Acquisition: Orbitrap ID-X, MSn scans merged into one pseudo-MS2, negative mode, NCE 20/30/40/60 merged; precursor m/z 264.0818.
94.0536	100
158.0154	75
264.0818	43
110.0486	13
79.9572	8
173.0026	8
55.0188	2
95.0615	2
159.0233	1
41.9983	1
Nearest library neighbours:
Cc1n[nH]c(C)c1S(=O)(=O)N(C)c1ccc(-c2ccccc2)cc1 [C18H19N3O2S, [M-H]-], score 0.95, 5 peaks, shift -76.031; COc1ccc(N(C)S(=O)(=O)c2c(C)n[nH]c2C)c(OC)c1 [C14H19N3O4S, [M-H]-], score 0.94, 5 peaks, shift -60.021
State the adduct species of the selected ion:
[M-H]-
Neutral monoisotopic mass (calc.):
265.0885
Formula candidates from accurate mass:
C12H15N3O2S (+2.2 ppm), C7H10F3N7O (-3.1 ppm), C9H13F6NO (-4.0 ppm), C11H20ClNO2S (-4.7 ppm); 13 CHNOPSFCl formulas within 5 ppm
What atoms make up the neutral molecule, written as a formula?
C12H15N3O2S
Precursor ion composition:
C12H14N3O2S-
Top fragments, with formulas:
158.0154 C5H6N2O2S-, 94.0536 C5H6N2-
Contained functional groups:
aniline nitrogen, sulfonamide, benzene ring, pyrazole
Inferred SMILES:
Cc1n[nH]c(C)c1S(=O)(=O)N(C)c1ccccc1
